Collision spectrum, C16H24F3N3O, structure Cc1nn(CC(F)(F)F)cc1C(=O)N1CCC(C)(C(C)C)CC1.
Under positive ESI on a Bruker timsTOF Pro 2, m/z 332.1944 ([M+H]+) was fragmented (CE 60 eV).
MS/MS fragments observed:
191.0435 100
171.0372 10
122.0475 3
110.0216 3
82.0289 3
121.0402 2
94.0528 2
